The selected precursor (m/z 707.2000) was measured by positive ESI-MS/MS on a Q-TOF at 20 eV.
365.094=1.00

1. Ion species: [2M+Na]+
2. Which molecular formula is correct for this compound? C15H19FN2O4S
